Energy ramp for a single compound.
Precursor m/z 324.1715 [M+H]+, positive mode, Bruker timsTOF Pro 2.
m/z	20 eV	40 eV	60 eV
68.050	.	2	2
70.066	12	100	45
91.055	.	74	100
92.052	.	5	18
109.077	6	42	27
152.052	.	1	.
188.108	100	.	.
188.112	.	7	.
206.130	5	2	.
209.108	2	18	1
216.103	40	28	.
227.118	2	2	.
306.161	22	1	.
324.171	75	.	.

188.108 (C12H14NO+) rules the low-energy spectrum, and 91.055 (C7H7+) rules the high-energy one.
Question: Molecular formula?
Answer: C19H21N3O2
Question: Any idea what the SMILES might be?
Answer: Cc1cccc(NC(=O)C2CCCN2C(=O)Cc2ccccc2)n1
